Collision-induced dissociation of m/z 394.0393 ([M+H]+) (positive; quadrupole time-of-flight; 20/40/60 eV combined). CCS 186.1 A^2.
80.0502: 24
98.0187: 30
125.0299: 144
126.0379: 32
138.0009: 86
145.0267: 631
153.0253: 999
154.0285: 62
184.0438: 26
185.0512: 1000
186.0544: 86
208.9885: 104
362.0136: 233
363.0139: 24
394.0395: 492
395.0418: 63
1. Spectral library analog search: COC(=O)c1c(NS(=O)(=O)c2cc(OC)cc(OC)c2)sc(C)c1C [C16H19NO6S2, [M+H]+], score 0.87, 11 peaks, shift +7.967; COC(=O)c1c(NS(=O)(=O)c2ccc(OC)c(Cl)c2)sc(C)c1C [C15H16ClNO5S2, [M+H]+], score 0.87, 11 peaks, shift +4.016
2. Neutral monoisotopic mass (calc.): 393.0316
3. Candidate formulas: C9H14ClF2N5O6S (-0.3 ppm), C15H14F3NO4S2 (+1.0 ppm), C18H17ClNO3PS (-8.9 ppm); 204 CHNOPSFCl formulas within 10 ppm
4. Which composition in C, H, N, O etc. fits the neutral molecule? C15H14F3NO4S2
5. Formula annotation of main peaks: 362.0136 C14H11F3NO3S2+; 145.0267 C7H4F3+; 138.0009 C6H4NOS+; 125.0299 C6H7NS+
6. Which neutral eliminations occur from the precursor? CH4O (methanol) to 362.0136
7. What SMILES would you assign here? COC(=O)c1c(NS(=O)(=O)c2ccccc2C(F)(F)F)sc(C)c1C
